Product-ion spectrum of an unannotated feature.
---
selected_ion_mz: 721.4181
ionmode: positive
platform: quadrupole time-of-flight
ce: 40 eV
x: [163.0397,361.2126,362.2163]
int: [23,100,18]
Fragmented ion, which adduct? [2M+H]+
What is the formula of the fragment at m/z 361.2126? C20H29N2O4+
Proposed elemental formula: C20H28N2O4
RDBE: 8
Predicted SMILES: c1cc(C(=O)N2CCC(C(=O)NC(C)C(C)C)CC2)cc2c1OCCO2
